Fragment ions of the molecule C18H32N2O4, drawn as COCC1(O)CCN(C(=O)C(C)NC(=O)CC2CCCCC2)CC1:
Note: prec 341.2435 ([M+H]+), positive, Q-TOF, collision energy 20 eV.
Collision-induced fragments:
**DOMINANT [over 30%]** 146.1185 [C7H16NO2+]
**INTERMEDIATE [5 to 30%]** 96.0816 [C6H10N+] / 128.1078 [C7H14NO+] / 168.1398 [C10H18NO+] / 196.1343 [C11H18NO2+]
**MINOR [up to 5%]** 217.1556 [C10H21N2O3+]
CCS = 190.3
